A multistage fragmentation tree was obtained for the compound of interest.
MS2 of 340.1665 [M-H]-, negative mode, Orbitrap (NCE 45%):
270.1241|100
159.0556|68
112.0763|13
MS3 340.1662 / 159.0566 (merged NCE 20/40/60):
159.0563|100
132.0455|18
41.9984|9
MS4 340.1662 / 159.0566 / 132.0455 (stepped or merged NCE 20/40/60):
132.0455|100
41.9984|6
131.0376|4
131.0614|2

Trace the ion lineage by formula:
C19H22N3O3-, minus C10H15NO2 gives C9H7N2O-, minus CHN gives C8H6NO-
FORMULA	C19H23N3O3
SMILES	CCCC(=O)N1CCCC(C(=O)Nc2cccc3c(=O)[nH]ccc23)C1
